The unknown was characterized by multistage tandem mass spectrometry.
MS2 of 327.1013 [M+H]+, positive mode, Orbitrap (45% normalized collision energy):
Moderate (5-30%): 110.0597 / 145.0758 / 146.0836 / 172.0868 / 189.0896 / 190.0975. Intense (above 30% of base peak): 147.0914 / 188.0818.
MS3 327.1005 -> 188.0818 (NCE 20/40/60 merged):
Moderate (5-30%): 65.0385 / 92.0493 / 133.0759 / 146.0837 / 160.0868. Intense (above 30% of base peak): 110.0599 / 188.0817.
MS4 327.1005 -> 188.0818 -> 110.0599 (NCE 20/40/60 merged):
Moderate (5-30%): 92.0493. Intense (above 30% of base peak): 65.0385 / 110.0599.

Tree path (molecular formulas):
C17H16ClN4O+ -(C7H6ClN)-> C10H10N3O+
FORMULA	C17H15ClN4O
NAME	N'-(3-chlorobenzylidene)-2,6-dimethylimidazo[1,2-a]pyridine-3-carbohydrazide
SMILES	Cc1ccc2nc(C)c(C(=O)NN=Cc3cccc(Cl)c3)n2c1
